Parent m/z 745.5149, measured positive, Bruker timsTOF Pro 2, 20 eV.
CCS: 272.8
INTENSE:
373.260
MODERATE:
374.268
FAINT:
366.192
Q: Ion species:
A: [2M+H]+
Q: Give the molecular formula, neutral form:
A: C21H32N4O2
